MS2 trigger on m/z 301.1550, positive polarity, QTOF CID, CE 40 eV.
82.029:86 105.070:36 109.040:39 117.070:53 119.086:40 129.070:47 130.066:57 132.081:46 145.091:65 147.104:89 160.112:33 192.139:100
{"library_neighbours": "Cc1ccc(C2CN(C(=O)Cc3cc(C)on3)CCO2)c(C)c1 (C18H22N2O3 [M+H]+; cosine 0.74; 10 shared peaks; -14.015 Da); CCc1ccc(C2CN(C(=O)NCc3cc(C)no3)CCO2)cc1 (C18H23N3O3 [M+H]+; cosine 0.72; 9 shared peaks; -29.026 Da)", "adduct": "[M+H]+", "formula": "C17H20N2O3", "precursor_ion": "C17H21N2O3+", "fragments": "192.139 C12H18NO+, 147.104 C10H13N+, 145.091 C10H11N+, 130.066 C9H8N+, 82.029 C4H4NO+", "rdbe": "9", "smiles": "CCc1ccc(C2CN(C(=O)Cc3ccon3)CCO2)cc1"}
